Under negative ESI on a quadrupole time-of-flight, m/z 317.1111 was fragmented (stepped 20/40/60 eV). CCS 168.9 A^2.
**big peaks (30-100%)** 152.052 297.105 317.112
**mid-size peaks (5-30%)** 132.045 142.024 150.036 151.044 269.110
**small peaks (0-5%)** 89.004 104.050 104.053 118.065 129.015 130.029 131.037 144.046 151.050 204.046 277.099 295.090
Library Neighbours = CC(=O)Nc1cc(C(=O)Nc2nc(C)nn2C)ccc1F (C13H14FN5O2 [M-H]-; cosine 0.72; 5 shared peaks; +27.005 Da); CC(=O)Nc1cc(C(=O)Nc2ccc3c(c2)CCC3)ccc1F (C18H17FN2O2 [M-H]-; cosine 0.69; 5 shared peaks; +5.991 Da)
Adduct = [M-H]-
Formula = C17H16F2N2O2
Smiles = O=C(NCCc1c(F)cc(O)cc1F)C1CC1c1cccnc1
